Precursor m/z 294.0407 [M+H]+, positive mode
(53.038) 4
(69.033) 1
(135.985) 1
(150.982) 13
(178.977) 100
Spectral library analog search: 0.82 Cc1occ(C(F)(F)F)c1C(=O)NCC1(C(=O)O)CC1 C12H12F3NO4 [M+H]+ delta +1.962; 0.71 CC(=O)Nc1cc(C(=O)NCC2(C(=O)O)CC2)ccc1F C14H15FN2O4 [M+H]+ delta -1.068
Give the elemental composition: C11H10F3NO3S
Structure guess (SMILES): O=C(NCC1(C(=O)O)CC1)c1cscc1C(F)(F)F
Which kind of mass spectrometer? Orbitrap ID-X
CE: NCE 60
